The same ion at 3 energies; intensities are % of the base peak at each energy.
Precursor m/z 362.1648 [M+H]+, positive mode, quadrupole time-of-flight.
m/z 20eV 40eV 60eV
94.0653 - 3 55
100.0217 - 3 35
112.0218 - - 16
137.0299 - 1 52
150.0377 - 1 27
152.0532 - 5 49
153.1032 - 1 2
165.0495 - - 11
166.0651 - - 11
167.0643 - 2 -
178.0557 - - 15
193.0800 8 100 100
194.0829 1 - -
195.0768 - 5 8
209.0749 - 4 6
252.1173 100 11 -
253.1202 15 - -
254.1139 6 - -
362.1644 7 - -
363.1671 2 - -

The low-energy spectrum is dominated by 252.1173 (C12H18N3OS+), the high-energy spectrum by 193.0800 (C10H13N2S+).
Fragment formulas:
252.1173 C12H18N3OS+, 193.0800 C10H13N2S+, 178.0557 C9H10N2S+, 165.0495 C8H9N2S+, 152.0532 C8H10NS+, 150.0377 C8H8NS+, 137.0299 C7H7NS+, 112.0218 C5H6NS+
Chemical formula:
C17H23N5O2S
Proposed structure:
CC(=O)NC1(c2nc(C)cs2)CCN(C(C)c2nc(C3CC3)no2)C1
